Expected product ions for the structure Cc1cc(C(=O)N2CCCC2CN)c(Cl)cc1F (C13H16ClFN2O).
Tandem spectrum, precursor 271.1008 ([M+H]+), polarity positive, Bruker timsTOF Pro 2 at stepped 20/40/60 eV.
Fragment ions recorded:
84.0820:2
107.0302:11
108.0376:5
116.9911:4
143.0066:37
157.0222:3
171.0021:82
254.0757:100
271.1018:12
Collision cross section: 162.0
